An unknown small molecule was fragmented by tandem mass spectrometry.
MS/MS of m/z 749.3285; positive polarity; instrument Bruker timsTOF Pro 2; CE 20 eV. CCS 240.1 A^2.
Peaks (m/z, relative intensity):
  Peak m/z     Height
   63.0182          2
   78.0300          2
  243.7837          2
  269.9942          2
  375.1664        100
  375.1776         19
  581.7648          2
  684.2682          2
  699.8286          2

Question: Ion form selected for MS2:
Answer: [2M+H]+
Question: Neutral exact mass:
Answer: 374.1590
Question: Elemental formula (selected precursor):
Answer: C36H45N8O10+
Question: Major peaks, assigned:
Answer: 375.1664 C18H23N4O5+
Question: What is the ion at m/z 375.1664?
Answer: C18H23N4O5+
Question: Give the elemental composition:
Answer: C18H22N4O5
Question: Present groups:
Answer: carboxylic acid, amide, pyridine, morpholine, pyrazole
Question: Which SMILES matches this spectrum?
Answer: CC(=O)N(CC(=O)O)CC1CN(C(=O)Cc2cnn3ccccc23)CCO1
